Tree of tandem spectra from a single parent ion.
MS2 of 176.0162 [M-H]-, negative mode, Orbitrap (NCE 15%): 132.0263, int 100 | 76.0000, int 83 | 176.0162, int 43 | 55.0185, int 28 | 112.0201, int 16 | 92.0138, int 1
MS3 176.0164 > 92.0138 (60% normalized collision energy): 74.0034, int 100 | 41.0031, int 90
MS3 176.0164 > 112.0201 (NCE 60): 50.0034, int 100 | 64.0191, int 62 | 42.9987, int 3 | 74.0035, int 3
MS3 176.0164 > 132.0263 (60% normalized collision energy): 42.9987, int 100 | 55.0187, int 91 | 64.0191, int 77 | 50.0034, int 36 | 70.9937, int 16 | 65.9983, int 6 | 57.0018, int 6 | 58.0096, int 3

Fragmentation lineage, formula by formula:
C6H4F2NO3- -(CH2F2O2)-> C5H2NO-
C6H4F2NO3- -(CHFO2)-> C5H3FNO-
C6H4F2NO3- -(CO2)-> C5H4F2NO-
What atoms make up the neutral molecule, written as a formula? C6H5F2NO3. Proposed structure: o1cc(CC(=O)O)nc1C(F)F.
